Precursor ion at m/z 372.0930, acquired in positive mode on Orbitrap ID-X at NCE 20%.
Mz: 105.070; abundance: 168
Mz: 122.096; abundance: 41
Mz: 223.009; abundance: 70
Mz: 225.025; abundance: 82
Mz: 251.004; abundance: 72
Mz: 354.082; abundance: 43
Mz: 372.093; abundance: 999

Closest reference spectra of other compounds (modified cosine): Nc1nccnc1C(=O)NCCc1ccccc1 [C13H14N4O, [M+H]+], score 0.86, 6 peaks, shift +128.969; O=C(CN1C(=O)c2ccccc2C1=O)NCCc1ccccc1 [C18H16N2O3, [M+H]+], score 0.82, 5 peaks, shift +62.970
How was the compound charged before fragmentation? [M+H]+
Molecular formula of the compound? C19H18ClN3OS
Best-matching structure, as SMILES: O=C(Cc1csc(Nc2cccc(Cl)c2)n1)NCCc1ccccc1
